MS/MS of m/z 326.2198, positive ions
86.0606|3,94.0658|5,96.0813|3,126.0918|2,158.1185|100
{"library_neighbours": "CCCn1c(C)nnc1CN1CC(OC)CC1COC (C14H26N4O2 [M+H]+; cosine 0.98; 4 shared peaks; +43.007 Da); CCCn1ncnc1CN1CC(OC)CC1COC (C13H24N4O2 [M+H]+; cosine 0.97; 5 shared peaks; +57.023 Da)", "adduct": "[M+H]+", "neutral_mass": "325.2114", "formula": "C15H27N5O3", "groups": "methoxy, tertiary amine, pyrrolidine", "smiles": "COCC1CC(OC)CN1Cc1nnnn1CC1CCOCC1", "instrument": "Bruker timsTOF Pro 2", "collision_energy": "20/40/60 eV combined", "ccs": "180.6"}
